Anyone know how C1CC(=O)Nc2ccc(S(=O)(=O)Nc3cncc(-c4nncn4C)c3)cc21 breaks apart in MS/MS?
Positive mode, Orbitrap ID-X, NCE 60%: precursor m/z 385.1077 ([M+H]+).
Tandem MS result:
> 30 %: 148.0742; 175.0854 [C8H9N5+]. 5–30 %: 121.0632; 147.0665 [C7H7N4+]. ≤ 5 %: 93.0445 [C5H5N2+]; 120.0554; 174.0776 [C8H8N5+].
